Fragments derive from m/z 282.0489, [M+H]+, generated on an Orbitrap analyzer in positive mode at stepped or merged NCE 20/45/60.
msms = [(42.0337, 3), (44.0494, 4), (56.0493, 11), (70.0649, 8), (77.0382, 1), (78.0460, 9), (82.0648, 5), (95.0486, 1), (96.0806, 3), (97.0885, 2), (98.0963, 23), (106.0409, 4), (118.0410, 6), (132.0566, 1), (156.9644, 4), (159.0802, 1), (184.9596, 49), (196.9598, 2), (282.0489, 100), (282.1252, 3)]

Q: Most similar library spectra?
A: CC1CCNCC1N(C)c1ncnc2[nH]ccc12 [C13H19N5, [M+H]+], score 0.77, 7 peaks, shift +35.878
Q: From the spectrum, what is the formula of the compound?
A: C13H16BrNO
Q: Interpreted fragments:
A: 184.9596 C7H6BrO+, 118.0410 C8H6O+, 98.0963 C6H12N+, 82.0648 C5H8N+, 78.0460 C6H6+, 70.0649 C4H8N+, 56.0493 C3H6N+, 44.0494 C2H6N+
Q: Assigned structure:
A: Brc1ccc2c(c1)CCC1(CCNCC1)O2
